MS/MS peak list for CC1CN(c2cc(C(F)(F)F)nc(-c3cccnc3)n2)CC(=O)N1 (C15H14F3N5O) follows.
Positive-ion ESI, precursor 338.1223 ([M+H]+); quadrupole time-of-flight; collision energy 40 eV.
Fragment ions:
# S (over 30%)
281.101 [C13H12F3N4+]
# M (5 to 30%)
338.122 [C15H15F3N5O+] 310.128 [C14H15F3N5+] 253.070 [C11H8F3N4+] 241.070 [C10H8F3N4+] 254.082 [C13H9FN5+]
# W (up to 5%)
224.044 [C10H5F3N3+] 293.101 [C14H12F3N4+] 240.063 267.085 [C12H10F3N4+] 279.086 [C13H10F3N4+] 70.065 [C4H8N+]
